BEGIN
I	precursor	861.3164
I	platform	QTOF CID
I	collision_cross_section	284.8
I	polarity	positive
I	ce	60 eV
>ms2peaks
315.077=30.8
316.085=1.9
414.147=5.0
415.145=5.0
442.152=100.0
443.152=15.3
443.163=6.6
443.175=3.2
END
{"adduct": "[2M+Na]+", "neutral_mass": "419.1627", "formula": "C19H25N5O4S"}
